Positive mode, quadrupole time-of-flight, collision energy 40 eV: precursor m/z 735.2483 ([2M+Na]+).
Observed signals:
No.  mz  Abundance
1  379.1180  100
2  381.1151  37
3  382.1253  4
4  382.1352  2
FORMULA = C20H21ClN2O2
FRAGMENTS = 379.1180 C20H21ClN2NaO2+
